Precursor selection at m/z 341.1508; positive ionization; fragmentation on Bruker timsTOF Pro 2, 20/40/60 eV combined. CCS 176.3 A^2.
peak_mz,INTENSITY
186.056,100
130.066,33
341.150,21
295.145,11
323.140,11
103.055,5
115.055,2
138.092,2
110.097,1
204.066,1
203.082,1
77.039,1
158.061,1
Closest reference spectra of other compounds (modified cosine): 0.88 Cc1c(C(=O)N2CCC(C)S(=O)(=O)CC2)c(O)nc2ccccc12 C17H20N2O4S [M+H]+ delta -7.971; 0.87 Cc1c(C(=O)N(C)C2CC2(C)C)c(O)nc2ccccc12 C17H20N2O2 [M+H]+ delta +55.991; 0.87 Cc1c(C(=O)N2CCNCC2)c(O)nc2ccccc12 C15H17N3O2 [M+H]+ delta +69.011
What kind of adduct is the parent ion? [M+H]+
Exact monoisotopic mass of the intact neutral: 340.1423
Formulas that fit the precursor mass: C17H25FN2S2 (-2.3 ppm), C19H20N2O4 (+3.6 ppm), C14H26F2N2OS2 (-5.7 ppm); 61 CHNOPSFCl formulas within 10 ppm
Q: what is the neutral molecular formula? C19H20N2O4
Fragment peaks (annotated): 323.140 C19H19N2O3+, 295.145 C18H19N2O2+, 186.056 C11H8NO2+, 130.066 C9H8N+, 103.055 C8H7+
Proposed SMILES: Cc1c(C(=O)N2CC3CCCC3(C(=O)O)C2)c(O)nc2ccccc12
